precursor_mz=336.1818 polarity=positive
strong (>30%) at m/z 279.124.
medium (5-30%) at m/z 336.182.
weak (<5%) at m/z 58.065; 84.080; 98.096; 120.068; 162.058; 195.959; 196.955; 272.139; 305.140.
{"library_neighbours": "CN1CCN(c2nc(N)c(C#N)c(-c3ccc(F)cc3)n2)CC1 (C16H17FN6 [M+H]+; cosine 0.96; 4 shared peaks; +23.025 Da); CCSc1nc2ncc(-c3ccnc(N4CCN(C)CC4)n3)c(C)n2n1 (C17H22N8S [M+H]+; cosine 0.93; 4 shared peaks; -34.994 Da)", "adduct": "[M+H]+", "candidate_formulas": "C19H21N5O (-0.3 ppm), C15H26FNO6 (+0.3 ppm), C14H21F4N5 (+3.6 ppm), C16H27F2NO2S (+4.4 ppm), C8H24ClF2N9O (-4.5 ppm); 13 CHNOPSFCl formulas within 5 ppm", "formula": "C19H21N5O", "smiles": "Cc1cccc(-c2noc(-c3ccc(N4CCN(C)CC4)nc3)n2)c1", "name": "1-METHYL-4-{5-[3-(3-METHYLPHENYL)-1,2,4-OXADIAZOL-5-YL]PYRIDIN-2-YL}PIPERAZINE", "instrument": "Orbitrap ID-X", "collision_energy": "NCE 30"}
